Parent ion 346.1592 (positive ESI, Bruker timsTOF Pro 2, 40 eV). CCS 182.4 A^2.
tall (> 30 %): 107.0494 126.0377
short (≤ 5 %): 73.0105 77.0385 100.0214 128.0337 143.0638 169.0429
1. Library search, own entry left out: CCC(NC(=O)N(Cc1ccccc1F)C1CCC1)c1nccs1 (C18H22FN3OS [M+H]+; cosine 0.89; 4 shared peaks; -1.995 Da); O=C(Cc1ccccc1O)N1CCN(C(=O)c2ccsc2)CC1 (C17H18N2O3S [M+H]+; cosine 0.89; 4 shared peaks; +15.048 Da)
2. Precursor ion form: [M+H]+
3. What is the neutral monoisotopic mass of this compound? 345.1511
4. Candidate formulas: C9H24ClN7O5 (-2.4 ppm), C18H23N3O2S (+2.4 ppm), C10H19F4N7O2 (-5.0 ppm), C14H29ClFNO3S (-6.2 ppm), C19H24NO3P (+7.4 ppm); 58 CHNOPSFCl formulas within 10 ppm
5. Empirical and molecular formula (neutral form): C18H23N3O2S
6. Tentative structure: Cc1csc(C(C)NC(=O)N(Cc2ccc(O)cc2)CC2CC2)n1
7. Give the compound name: 1-(cyclopropylmethyl)-1-[(4-hydroxyphenyl)methyl]-3-[1-(4-methyl-1,3-thiazol-2-yl)ethyl]urea
